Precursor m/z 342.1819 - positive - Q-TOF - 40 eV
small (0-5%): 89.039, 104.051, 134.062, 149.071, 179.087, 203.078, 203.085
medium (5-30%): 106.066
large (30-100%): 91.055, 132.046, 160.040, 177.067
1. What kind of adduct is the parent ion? [M+H]+
2. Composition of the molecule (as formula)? C19H23N3O3
3. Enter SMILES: COCCN(Cc1ccccc1)C(=O)c1ccc(CNC(N)=O)cc1
